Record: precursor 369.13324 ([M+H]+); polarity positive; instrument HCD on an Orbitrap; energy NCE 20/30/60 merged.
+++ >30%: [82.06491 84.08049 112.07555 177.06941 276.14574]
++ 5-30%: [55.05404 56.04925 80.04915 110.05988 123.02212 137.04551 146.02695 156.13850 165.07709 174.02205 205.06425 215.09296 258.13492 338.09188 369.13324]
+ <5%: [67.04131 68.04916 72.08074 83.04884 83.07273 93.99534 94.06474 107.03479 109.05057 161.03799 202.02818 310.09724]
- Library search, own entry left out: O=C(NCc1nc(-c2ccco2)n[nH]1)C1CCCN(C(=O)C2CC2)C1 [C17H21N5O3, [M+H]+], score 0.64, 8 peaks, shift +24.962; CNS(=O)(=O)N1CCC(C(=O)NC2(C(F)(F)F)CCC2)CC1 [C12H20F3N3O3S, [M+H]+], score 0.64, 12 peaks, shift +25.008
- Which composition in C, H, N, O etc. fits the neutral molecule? C14H20N6O4S
- Top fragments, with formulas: 338.09188 C13H16N5O4S+; 276.14574 C13H18N5O2+; 177.06941 C6H13N2O2S+; 84.08049 C5H10N+; 82.06491 C5H8N+
- Neutral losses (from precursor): CH5N (methylamine) to 338.09188
- Candidate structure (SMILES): CCOc1cnc(-c2noc(C3CCN(S(=O)(=O)NC)CC3)n2)cn1
